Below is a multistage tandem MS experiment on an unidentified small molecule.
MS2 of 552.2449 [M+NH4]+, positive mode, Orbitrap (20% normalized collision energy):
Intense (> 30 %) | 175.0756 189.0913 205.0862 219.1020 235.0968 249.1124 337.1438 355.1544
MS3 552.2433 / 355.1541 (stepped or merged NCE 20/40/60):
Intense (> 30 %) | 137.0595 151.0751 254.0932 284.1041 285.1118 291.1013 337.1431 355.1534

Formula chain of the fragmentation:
C27H38NO11+, minus C6H15NO6 gives C21H23O5+
Formula: C27H34O11
Np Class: Shikimates and Phenylpropanoids / Lignans
Name: Phillyrin
Smiles: COc1ccc(C2OCC3C(c4ccc(OC5OC(CO)C(O)C(O)C5O)c(OC)c4)OCC23)cc1OC
